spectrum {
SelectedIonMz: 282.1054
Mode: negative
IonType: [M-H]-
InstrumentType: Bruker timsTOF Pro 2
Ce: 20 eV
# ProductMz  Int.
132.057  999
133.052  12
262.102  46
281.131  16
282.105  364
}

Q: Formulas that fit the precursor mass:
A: C13H15F2N3O2 (-2.0 ppm), C16H14FN3O (+2.1 ppm), C14H19FNO2P (-3.8 ppm), C10H16F3N3O3 (-6.0 ppm), C11H23ClNO3P (+8.0 ppm); 22 CHNOPSFCl formulas within 10 ppm
Q: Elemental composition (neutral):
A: C16H14FN3O
Q: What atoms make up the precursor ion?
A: C16H13FN3O-
Q: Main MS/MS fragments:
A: 132.057 C7H6N3-
Q: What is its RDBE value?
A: 11
Q: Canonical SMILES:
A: O=C(CCc1ccccc1F)Nc1nc2ccccc2[nH]1
